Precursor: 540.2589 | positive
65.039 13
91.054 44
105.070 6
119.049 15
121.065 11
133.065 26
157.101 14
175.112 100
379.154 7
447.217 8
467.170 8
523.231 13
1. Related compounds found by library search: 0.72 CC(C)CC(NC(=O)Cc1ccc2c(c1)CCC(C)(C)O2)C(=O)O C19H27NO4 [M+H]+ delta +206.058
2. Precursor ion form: [M+NH4]+
3. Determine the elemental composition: C30H34O8
4. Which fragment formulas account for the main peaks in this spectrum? 175.112 C12H15O+, 133.065 C9H9O+, 91.054 C7H7+
5. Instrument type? Orbitrap ID-X, MSn scans merged into one pseudo-MS2
6. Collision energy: stepped or merged NCE 15/20/40/60
